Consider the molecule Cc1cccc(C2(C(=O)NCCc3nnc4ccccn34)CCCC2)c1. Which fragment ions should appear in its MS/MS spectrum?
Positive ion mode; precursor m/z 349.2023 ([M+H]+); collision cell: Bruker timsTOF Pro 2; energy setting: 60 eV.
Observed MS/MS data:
77.0389 ... 5 <C6H5+>
79.0544 ... 5 <C6H7+>
93.0450 ... 28
94.0524 ... 12
103.0547 ... 4 <C8H7+>
105.0703 ... 100 <C8H9+>
134.0715 ... 13 <C7H8N3+>
146.0718 ... 39 <C8H8N3+>
CCS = 178.2
